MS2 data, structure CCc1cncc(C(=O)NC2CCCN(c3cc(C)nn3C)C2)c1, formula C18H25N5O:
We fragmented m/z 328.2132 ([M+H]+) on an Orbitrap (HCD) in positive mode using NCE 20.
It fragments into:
328.2132 | 1.00 C18H26N5O+
178.1340 | 0.11 C10H16N3+
